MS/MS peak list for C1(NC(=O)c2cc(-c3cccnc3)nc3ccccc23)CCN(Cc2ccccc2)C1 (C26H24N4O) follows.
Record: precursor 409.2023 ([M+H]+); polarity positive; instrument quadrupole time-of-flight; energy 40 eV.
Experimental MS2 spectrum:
91.0549 = 100 <C7H7+>; 205.0769 = 10 <C14H9N2+>; 233.0717 = 12 <C15H9N2O+>; 250.0980 = 5 <C15H12N3O+>; 295.1239 = 3; 317.1406 = 3 <C19H17N4O+>; 323.1182 = 3; 409.2037 = 12 <C26H25N4O+>
CCS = 208.6
